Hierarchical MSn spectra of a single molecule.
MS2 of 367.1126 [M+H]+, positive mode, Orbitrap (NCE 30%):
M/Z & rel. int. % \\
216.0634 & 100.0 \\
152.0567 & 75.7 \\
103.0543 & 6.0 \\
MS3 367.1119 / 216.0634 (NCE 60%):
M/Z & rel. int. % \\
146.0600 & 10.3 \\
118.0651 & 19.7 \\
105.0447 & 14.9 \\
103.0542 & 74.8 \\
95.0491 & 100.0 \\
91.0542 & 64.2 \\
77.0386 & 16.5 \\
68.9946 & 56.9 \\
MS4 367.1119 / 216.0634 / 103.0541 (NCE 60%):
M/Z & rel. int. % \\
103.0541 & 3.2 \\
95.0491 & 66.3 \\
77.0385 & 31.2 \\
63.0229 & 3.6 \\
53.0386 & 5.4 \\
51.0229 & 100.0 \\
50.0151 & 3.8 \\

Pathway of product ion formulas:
C15H14F3N6O2+, minus C5H5N5O gives C10H9F3NO+, minus C2H2F3NO gives C8H7+
Which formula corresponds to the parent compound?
C15H13F3N6O2
Propose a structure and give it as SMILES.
Nc1nc(OCc2ccc(CNC(=O)C(F)(F)F)cc2)c2[nH]cnc2n1
